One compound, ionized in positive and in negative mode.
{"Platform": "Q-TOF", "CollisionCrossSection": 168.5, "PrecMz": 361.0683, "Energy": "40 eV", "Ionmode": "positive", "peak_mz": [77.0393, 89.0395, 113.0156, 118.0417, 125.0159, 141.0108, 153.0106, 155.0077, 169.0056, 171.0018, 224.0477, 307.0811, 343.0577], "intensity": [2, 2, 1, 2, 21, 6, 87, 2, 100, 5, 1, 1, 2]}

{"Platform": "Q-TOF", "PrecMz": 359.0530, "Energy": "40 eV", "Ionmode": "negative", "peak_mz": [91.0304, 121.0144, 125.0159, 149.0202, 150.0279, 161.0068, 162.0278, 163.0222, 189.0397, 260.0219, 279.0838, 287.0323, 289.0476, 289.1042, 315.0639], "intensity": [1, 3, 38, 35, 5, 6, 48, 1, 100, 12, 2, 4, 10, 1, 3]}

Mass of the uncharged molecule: 360.0610 from 361.0683 as [M+H]+; 360.0603 from 359.0530 as [M-H]-.
{"formula": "C14H12ClF3N4O2", "fragments": "from the [M-H]- precursor, 289.0476 C11H9ClF3N4-, 189.0397 C6H4F3N4-, 162.0278 C5H3F3N3-, 161.0068 C4F3N4-, 150.0279 C4H3F3N3-", "smiles": "O=C(O)c1ccc(Cl)c(CN2CCn3c(nnc3C(F)(F)F)C2)c1"}
